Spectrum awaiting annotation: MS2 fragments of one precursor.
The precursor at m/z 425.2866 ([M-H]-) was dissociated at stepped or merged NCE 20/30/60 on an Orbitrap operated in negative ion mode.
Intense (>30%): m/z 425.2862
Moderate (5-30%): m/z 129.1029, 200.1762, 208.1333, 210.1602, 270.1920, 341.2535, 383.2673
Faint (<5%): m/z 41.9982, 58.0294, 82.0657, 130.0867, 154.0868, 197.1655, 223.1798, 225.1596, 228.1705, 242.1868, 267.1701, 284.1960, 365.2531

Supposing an [M-H]- ion, M works out to 425.2866 + 1.0073 = 426.2939 Da.
Candidate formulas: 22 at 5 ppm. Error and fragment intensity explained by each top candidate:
C19H41F2N4O2P +0.8 ppm, 64%
C14H39N10O3P -1.3 ppm, 67%
C18H37F3N6O2 +2.0 ppm, 64%
C18H40F2N6OS -3.2 ppm, 55%
C20H38N6O4 -3.7 ppm, 75%
Preferred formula C20H38N6O4 -- -3.7 ppm, RDBE 5, strongest fragment support.
Subformula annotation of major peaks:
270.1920 C12H24N5O2-, loss of C8H13NO2
210.1602 C11H20N3O-, loss of C9H17N3O3
208.1333 C12H18NO2-, loss of C8H19N5O2
200.1762 C10H22N3O-, loss of C10H15N3O3
129.1029 C6H13N2O-, loss of C14H24N4O3
Candidate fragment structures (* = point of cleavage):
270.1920 *NC(CC(C)C)C(=O)NC(C=O)CCCN=C(N)N
208.1333 *C(=O)C(CC(C)C)NC(=O)C(*)CC(C)C
Natural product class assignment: Amino acids and Peptides > Small peptides
Which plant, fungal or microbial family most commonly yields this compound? Streptomycetaceae
Final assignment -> Leupeptin, C20H38N6O4, CC(=O)NC(CC(C)C)C(=O)NC(CC(C)C)C(=O)NC(C=O)CCCN=C(N)N
